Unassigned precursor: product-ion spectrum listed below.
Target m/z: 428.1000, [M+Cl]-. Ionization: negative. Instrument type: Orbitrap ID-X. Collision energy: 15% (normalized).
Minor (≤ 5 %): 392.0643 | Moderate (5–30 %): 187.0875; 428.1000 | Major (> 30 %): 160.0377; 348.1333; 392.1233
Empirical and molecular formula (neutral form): C19H18F3N3O3. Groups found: urea; carbamate; benzene ring; trifluoromethyl. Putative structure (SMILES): Cc1ccc(N2CC(CNC(=O)Nc3ccccc3C(F)(F)F)OC2=O)cc1.
